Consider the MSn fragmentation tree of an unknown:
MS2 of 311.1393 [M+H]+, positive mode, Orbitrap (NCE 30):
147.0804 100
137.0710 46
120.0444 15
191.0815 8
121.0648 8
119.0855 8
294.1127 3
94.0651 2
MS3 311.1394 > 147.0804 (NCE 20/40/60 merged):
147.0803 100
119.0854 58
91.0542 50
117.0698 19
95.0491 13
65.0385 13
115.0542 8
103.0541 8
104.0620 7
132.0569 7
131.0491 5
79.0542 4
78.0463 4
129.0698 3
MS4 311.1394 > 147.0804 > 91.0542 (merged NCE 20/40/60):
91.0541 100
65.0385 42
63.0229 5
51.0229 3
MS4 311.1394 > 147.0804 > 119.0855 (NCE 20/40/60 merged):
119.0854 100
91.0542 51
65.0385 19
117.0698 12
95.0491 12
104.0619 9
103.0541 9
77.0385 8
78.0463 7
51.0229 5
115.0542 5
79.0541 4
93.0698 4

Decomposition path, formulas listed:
C18H19N2O3+ -(C8H8N2O2)-> C10H11O+ -(C3H4O)-> C7H7+
C18H19N2O3+ -(C8H8N2O2)-> C10H11O+ -(CO)-> C9H11+
Formula: C18H18N2O3
Smiles: Cc1ccc2c(c1)CCC(C(=O)Nc1ccc(C(N)=O)cc1)O2
